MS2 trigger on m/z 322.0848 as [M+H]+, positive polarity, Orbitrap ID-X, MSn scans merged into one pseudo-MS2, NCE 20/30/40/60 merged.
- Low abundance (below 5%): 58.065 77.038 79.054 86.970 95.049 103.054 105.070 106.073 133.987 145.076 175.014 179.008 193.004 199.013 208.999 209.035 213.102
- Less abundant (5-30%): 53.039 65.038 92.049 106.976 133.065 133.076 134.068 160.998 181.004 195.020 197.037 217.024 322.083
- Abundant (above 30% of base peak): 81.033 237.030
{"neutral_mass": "321.0783", "candidate_formulas": "C9H15F4N3O3S (+1.6 ppm), C14H15N3O4S (-2.5 ppm), C13H18F2NO2PS (+3.5 ppm), C8H20ClN3O6S (+4.3 ppm); 36 CHNOPSFCl formulas within 5 ppm", "formula": "C14H15N3O4S", "precursor_ion": "C14H16N3O4S+", "groups": "amide, aniline nitrogen, sulfonamide, benzene ring, furan", "smiles": "c1(CNC(=O)CN2c3ccccc3N(C)S2(=O)=O)ccco1"}
